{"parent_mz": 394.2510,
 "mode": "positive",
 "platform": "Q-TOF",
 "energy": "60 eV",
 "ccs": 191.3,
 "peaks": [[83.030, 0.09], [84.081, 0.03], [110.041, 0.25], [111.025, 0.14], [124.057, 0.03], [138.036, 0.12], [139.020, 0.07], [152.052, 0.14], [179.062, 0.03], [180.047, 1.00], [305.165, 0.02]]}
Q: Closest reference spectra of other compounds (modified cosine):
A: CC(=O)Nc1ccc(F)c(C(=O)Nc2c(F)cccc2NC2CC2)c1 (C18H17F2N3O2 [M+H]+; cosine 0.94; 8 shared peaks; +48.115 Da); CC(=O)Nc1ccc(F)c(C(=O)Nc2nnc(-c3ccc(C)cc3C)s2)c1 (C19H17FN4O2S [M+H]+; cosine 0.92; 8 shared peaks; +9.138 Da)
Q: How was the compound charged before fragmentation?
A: [M+H]+
Q: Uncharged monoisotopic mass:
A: 393.2428
Q: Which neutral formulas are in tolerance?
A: C21H32FN3O3 (+2.4 ppm), C11H30F3N9O3 (+3.4 ppm), C16H32F5N3O2 (+5.7 ppm), C26H32FNO (-7.8 ppm), C17H35N3O7 (-9.6 ppm); 37 CHNOPSFCl formulas within 10 ppm
Q: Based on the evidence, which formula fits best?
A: C21H32FN3O3
Q: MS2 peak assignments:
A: 180.047 C9H7FNO2+, 152.052 C8H7FNO+, 138.036 C7H5FNO+, 124.057 C7H7FN+, 110.041 C6H5FN+
Q: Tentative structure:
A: CCC1CN(C(=O)c2cc(NC(C)=O)ccc2F)C(CC)CN1CC(C)(C)O
